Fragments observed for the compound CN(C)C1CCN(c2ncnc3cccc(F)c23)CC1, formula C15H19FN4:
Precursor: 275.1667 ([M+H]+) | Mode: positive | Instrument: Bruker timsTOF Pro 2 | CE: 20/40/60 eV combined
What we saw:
abundant (above 30% of base peak): 176.0624 [C9H7FN3+], 275.1672 [C15H20FN4+], 149.0513 [C8H6FN2+]
less abundant (5-30%): 230.1091 [C13H13FN3+], 147.0356 [C8H4FN2+], 84.0804 [C5H10N+], 127.1232 [C7H15N2+], 98.0965 [C6H12N+]
Collision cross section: 160.8
